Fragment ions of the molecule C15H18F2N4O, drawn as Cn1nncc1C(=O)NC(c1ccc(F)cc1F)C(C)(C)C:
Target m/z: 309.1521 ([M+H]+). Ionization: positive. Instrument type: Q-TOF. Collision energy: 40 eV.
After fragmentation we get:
above 30% of base peak: 84.0565; 127.0366; 127.0625; 141.0526; 142.0477
5-30%: 121.0456; 309.1533
below 5%: 83.0484; 150.0356; 164.0520; 209.0766
